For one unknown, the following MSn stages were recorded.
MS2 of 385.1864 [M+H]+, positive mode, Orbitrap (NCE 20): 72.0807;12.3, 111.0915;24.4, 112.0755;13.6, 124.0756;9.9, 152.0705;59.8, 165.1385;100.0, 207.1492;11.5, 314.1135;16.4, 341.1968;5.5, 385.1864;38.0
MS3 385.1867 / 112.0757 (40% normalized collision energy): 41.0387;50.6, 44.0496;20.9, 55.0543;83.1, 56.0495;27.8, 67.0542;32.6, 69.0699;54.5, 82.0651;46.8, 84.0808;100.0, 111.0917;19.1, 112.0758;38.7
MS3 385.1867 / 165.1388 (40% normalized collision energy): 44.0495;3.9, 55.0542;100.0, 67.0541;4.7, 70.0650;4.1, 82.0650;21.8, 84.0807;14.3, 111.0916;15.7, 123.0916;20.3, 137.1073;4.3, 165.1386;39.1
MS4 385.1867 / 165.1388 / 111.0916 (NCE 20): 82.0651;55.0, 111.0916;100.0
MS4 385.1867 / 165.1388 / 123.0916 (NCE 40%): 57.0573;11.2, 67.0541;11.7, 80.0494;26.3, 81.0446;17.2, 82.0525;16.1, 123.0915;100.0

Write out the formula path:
C20H25N4O4+, minus C14H15N3O3 gives C6H10NO+
C20H25N4O4+, minus C10H8N2O4 gives C10H17N2+, minus C4H6 gives C6H11N2+
C20H25N4O4+, minus C10H8N2O4 gives C10H17N2+, minus C3H6 gives C7H11N2+
Formula: C20H24N4O4
Structural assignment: O=C(NCC1CC1)C1CCCN(C(=O)Cn2nc(-c3ccccc3)oc2=O)C1
